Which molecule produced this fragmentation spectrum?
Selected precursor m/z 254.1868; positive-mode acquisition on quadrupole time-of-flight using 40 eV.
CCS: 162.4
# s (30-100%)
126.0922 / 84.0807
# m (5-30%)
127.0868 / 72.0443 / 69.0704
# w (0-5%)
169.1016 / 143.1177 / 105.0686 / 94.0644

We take [M+H]+, so the intact neutral weighs 254.1868 - 1.0073 = 253.1795 Da.
For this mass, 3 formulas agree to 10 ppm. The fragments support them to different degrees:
C13H23N3O2 +2.0 ppm, 96%
C10H24FN3O3 -2.6 ppm, 2%
C8H24ClN7 +5.3 ppm, 0%
C13H23N3O2 explains the most fragment signal, so it is taken as the formula (+2.0 ppm, 4 rings plus double bonds).
With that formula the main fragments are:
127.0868 C6H11N2O+, loss of C7H13NO
126.0922 C7H12NO+, loss of C6H12N2O
84.0807 C5H10N+, loss of C8H14N2O2; tetrahydropyridinium (piperidine type)
72.0443 C3H6NO+, loss of C10H18N2O
69.0704 C5H9+, loss of C8H15N3O2
Substructures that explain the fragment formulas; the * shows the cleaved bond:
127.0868 *NC(=O)NC1CCCC1
126.0922 *C1CCN(C(C)=O)CC1
84.0807 *NC1CCCC1
69.0704 *C1CCCC1
Verdict: CC(=O)N1CCC(NC(=O)NC2CCCC2)CC1 (formula C13H23N3O2).
Similar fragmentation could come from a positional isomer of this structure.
